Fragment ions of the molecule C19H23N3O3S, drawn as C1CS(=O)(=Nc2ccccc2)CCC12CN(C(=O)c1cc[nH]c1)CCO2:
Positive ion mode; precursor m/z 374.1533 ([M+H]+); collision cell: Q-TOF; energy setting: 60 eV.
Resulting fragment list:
m/e | 92.0501 | 94.0295 | 65.0390 | 113.0429 | 108.0453 | 78.0465 | 79.0545 | 185.0716 | 130.0659 | 77.0388 | 174.0949 | 85.0111
Intensity | 100 | 87 | 23 | 10 | 9 | 9 | 7 | 6 | 5 | 5 | 4 | 3
